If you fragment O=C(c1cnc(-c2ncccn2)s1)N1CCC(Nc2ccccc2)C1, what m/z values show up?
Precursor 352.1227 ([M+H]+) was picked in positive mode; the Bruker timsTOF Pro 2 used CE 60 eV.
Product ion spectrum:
Peak m/z: 219.0343, 190.0078, 164.0283, 162.0129, 131.0736, 130.0663, 123.0022, 120.0565, 118.0661, 117.0582, 106.0408, 91.0557
intensity: 238, 121, 310, 1000, 54, 69, 74, 55, 251, 80, 161, 159
